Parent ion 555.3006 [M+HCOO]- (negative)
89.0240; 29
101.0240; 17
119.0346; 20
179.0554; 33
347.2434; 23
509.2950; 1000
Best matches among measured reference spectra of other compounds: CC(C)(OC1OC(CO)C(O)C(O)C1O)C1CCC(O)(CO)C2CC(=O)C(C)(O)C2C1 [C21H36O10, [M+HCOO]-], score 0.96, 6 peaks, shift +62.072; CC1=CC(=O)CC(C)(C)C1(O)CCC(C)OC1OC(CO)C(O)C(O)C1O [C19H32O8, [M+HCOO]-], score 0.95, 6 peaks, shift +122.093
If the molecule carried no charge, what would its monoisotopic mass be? 510.3040
Formula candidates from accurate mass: C28H44ClFN2O3 (-0.1 ppm), C23H41F3N4O5 (-1.0 ppm), C24H46O11 (-3.2 ppm), C23H47ClN4O4S (+3.4 ppm); 71 CHNOPSFCl formulas within 5 ppm
Determine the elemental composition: C24H46O11
Interpreted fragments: 509.2950 C24H45O11-, 179.0554 C6H11O6-
What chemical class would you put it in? Lipids and lipid-like molecules > Fatty Acyls > Fatty acyl glycosides
SMILES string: CCCCCCCCCCCCOC1OC(CO)C(OC2OC(CO)C(O)C(O)C2O)C(O)C1O
Instrument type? Orbitrap ID-X
Energy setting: 20% (normalized)
